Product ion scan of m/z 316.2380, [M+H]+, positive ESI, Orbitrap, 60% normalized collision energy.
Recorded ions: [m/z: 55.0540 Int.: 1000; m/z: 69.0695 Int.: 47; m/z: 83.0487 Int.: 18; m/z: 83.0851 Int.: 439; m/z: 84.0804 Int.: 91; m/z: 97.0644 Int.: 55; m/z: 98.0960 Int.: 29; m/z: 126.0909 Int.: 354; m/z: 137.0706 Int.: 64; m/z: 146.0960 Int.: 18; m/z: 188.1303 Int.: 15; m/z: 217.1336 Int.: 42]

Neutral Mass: 315.2311
Precursor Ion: C19H30N3O+
Fragments: 126.0909 C7H12NO+, 83.0851 C6H11+, 55.0540 C4H7+
Diagnostic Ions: 84.0804 = tetrahydropyridinium (piperidine type)
Formula: C19H29N3O
Rdbe: 7
Groups: aniline nitrogen; urea; benzene ring; piperidine; piperazine
Smiles: Cc1cccc(N2CCN(C(=O)N3CCC(C)CC3)CC2)c1C
